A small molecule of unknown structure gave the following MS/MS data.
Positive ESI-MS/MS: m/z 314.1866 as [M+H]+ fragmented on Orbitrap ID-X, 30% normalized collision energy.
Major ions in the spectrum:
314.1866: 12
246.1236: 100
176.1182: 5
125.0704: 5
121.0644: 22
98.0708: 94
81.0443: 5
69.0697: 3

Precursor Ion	C18H24N3O2+
Fragments	246.1236 C13H16N3O2+; 121.0644 C8H9O+; 98.0708 C4H8N3+
Formula	C18H23N3O2
Rdbe	9
Groups	amide; methoxy; benzene ring; pyrazole
Smiles	COc1cccc(CC(=O)Nc2cnn(C3CCCC3)c2C)c1
